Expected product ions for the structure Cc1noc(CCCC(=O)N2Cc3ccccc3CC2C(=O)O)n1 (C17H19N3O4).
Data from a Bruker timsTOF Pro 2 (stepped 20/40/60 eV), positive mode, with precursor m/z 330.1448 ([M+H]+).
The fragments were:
big peaks, over 30%: 132.081 [C9H10N+], 153.066 [C7H9N2O2+]
mid-size peaks, 5 to 30%: 125.071 [C6H9N2O+], 130.066 [C9H8N+], 178.087 [C10H12NO2+], 330.147 [C17H20N3O4+]
small peaks, up to 5%: 83.024 [C3H3N2O+], 97.078 [C5H9N2+], 149.024
Ion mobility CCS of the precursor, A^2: 174.7
